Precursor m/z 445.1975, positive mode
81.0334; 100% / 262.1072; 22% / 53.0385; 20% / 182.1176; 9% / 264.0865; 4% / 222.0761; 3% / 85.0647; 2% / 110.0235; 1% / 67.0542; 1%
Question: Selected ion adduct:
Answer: [M+H]+
Question: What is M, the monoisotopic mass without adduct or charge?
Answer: 444.1897
Question: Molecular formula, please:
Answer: C23H28N2O7
Question: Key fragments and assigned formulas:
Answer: 262.1072 C14H16NO4+, 81.0334 C5H5O+, 53.0385 C4H5+
Question: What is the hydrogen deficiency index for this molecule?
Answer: 11
Question: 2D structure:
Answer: COc1cc(NC(=O)C2C3C=CC4(CN(CC5CCCO5)C(=O)C24)O3)cc(OC)c1OC
Question: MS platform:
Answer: Orbitrap ID-X, MSn scans merged into one pseudo-MS2
Question: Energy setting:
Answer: stepped or merged NCE 15/20/40/60
